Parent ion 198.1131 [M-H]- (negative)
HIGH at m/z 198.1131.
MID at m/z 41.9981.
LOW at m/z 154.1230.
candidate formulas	C10H17NO3 (-2.3 ppm)
formula	C10H17NO3
fragments	154.1230 C9H16NO-; 41.9981 CNO-
diagnostic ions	41.9981 = cyanate
groups	carboxylic acid, lactam
smiles	CC(C)CC1CC(C(=O)O)CC(=O)N1
instrument	Orbitrap ID-X
collision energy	NCE 30%
